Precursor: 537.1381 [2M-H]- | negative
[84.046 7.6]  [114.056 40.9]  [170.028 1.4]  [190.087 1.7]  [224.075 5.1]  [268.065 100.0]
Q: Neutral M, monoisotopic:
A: 269.0722
Q: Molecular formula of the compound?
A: C12H15NO4S
Q: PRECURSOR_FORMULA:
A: C24H29N2O8S2-
Q: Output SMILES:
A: O=C(O)CC(NC(=O)C1CCOC1)c1cccs1
Q: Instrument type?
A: Bruker timsTOF Pro 2
Q: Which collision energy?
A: stepped 20/40/60 eV
Q: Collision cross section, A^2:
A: 219.9
